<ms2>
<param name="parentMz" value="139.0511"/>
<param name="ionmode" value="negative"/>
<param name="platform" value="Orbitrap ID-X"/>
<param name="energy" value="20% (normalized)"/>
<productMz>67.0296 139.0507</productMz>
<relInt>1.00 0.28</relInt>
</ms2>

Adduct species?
[M-H]-
Neutral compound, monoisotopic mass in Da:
140.0586
Proposed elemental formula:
C6H8N2O2
Note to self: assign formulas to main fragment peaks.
67.0296 C3H3N2-
Contained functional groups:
carboxylic acid, pyrazole
Report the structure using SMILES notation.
Cc1cnn(CC(=O)O)c1
